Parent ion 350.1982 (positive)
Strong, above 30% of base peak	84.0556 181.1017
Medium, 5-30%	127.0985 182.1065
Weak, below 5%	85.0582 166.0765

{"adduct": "[M+H]+", "candidate_formulas": "C20H23N5O (+1.9 ppm), C12H24F5N5O (+2.4 ppm), C18H28N3O2P (-2.8 ppm), C15H23F4N5 (+5.6 ppm), C17H29F2NO2S (+6.3 ppm); 29 CHNOPSFCl formulas within 10 ppm", "formula": "C20H23N5O", "precursor_ion": "C20H24N5O+", "fragments": "181.1017 C14H13+; 127.0985 C5H11N4+; 84.0556 C3H6N3+", "rdbe": "12", "groups": "urea, benzene ring", "smiles": "Cc1cccc(-c2ccc(CNC(=O)N(C)Cc3ncnn3C)cc2)c1", "name": "3-methyl-3-[(1-methyl-1H-1,2,4-triazol-5-yl)methyl]-1-({3'-methyl-[1,1'-biphenyl]-4-yl}methyl)urea", "instrument": "Bruker timsTOF Pro 2", "collision_energy": "40 eV", "ccs": "194.3"}
